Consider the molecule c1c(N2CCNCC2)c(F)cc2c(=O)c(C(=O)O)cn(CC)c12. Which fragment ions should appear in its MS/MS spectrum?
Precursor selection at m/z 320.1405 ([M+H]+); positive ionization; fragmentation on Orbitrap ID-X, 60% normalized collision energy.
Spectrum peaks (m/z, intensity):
| m/z | rel. int. |
|---|---|
| 44.0495 | 20 |
| 56.0494 | 6 |
| 70.0650 | 10 |
| 164.0507 | 6 |
| 176.0746 | 14 |
| 185.0711 | 17 |
| 187.0668 | 7 |
| 191.0614 | 15 |
| 203.0617 | 41 |
| 204.0696 | 25 |
| 205.0774 | 100 |
| 206.0851 | 7 |
| 218.0854 | 14 |
| 219.0932 | 28 |
| 231.0567 | 9 |
| 233.1088 | 69 |
